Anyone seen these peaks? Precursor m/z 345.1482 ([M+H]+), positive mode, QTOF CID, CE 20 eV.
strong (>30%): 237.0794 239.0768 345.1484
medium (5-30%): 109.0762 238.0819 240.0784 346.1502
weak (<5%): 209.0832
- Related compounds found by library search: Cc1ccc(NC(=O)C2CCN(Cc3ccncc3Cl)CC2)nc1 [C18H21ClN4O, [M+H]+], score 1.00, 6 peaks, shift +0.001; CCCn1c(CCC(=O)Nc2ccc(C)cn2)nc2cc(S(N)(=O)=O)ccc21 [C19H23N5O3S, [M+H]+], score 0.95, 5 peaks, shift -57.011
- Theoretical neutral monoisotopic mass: 344.1404
- Molecular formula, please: C18H21ClN4O
- Peak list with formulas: 237.0794 C12H14ClN2O+, 109.0762 C6H9N2+
- Candidate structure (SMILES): Cc1ccnc(NC(=O)C2CCN(Cc3ccncc3Cl)CC2)c1
